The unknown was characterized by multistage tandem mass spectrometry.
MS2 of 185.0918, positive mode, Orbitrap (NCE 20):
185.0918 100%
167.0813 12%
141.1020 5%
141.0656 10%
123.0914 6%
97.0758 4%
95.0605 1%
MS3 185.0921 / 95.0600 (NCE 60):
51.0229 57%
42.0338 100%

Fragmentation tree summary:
C8H13N2O3+, minus C3H6O3 gives C5H7N2+
Which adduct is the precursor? [M+H]+. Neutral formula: C8H12N2O3. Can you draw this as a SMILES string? Cc1nn(CCO)c(C)c1C(=O)O.
